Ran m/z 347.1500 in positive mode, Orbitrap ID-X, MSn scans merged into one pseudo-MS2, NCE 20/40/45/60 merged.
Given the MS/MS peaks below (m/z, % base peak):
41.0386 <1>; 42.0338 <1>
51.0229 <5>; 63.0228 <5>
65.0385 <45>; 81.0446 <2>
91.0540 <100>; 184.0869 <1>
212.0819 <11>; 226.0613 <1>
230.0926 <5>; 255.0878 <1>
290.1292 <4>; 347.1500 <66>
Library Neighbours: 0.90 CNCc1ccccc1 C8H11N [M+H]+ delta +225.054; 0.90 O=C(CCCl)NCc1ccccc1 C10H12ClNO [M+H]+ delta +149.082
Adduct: [M+H]+
Formula: C20H18N4O2
Precursor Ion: C20H19N4O2+
Fragments: 91.0540 C7H7+
Diagnostic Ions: 91.0540 = benzyl/tropylium
Name: 3-benzyl-1,7-dimethyl-8-phenyl-3,7-dihydro-1H-purine-2,6-dione
Smiles: Cn1c(=O)c2c(nc(-c3ccccc3)n2C)n(Cc2ccccc2)c1=O
